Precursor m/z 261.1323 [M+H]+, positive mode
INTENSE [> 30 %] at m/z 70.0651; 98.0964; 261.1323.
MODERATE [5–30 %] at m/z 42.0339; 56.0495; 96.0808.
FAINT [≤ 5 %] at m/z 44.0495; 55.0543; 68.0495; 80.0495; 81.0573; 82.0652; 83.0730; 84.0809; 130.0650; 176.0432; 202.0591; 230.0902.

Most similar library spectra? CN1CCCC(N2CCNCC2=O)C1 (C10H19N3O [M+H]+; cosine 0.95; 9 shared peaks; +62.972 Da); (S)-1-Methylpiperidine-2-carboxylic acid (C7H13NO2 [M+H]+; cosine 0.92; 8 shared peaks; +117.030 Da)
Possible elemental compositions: C11H15F3N4 (+0.5 ppm), C12H20O6 (-3.7 ppm), C8H16F4N4O (-3.8 ppm); 5 CHNOPSFCl formulas within 5 ppm
What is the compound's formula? C11H15F3N4
Key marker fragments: 70.0651 = pyrrolinium (proline/pyrrolidine immonium)
Deduced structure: CN1CCCC1CNc1nccc(C(F)(F)F)n1
Instrument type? Orbitrap ID-X, MSn scans merged into one pseudo-MS2
Which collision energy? NCE 20/40/45/60 merged
